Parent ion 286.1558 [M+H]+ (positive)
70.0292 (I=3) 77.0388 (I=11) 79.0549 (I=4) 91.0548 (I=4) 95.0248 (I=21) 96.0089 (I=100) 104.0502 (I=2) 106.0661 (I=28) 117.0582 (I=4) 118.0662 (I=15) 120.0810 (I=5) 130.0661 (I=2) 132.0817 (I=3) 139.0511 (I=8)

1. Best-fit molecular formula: C16H19N3O2
2. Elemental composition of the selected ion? C16H20N3O2+
3. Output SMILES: C1C(CC)N(C(=O)c2ccon2)CCN1c1ccccc1
4. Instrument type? Bruker timsTOF Pro 2
5. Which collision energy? 60 eV
6. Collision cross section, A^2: 167.2
